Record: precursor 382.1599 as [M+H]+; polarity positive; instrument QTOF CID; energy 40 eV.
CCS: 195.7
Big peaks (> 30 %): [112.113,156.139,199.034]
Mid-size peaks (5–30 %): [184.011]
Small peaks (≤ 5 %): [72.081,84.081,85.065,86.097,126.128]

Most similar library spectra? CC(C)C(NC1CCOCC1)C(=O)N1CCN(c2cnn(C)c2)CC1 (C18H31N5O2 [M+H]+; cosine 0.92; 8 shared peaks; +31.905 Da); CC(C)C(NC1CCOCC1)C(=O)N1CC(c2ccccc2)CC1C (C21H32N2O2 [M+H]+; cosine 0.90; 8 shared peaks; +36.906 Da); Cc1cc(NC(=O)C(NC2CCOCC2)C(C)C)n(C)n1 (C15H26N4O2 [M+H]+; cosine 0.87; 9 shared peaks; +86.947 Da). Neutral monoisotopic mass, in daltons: 381.1522. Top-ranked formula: C18H24FN3O3S. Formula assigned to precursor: C18H25FN3O3S+. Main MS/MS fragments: 199.034 C8H8FN2OS+, 156.139 C9H18NO+, 112.113 C7H14N+. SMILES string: COc1cc(F)cc2sc(NC(=O)C(NC3CCOCC3)C(C)C)nc12.
